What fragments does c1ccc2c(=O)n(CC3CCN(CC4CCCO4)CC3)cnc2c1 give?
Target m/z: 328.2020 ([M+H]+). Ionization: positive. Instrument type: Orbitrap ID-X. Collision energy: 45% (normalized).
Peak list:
     Ion m/z    Rel. Int.
-------------------------
      43.018            5
      67.054            3
      85.065           12
      98.096           15
     180.138            3
     182.154          100
     328.202            5
